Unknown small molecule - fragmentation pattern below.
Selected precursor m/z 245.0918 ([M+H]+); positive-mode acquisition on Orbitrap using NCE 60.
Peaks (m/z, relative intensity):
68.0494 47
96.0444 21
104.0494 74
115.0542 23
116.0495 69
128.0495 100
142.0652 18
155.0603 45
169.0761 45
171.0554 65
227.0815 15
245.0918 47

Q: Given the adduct [M+H]+, what is the neutral mass? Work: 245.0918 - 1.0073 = 244.0845 Da.
Mass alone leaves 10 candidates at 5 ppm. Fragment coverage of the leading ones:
C11H14F2N2S -0.2 ppm, 41%
C13H12N2O3 -1.1 ppm, 100%
C7H13N6O2P +3.1 ppm, 97%
Note: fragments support C13H12N2O3 best. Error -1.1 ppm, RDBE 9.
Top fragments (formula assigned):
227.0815 C13H11N2O2+, loss of water (H2O)
171.0554 C10H7N2O+, loss of C3H6O2
169.0761 C11H9N2+, loss of C2H4O3
155.0603 C10H7N2+, loss of C3H6O3
Substructure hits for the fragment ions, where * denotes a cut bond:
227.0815 *C(=O)c1nc(-c2ccccc2)n2c1COCC2
This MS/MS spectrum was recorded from O=C(O)c1nc(-c2ccccc2)n2c1COCC2, which has the formula C13H12N2O3.
Isomers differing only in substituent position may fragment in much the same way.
